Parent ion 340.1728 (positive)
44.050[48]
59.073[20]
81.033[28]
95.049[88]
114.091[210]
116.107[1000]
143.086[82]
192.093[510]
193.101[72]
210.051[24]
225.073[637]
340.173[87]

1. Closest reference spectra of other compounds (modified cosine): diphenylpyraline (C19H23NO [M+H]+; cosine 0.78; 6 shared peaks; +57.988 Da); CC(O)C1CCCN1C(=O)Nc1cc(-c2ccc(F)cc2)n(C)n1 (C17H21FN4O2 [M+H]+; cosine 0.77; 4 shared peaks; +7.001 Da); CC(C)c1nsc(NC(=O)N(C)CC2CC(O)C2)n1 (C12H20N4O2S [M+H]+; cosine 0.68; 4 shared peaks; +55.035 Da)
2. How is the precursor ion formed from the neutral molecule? [M+H]+
3. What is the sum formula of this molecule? C21H25NOS
4. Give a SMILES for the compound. Cc1ccc2c(c1)C(OC1CCN(C)CC1)c1ccccc1CS2
5. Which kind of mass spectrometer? Orbitrap ID-X
6. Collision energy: NCE 45%
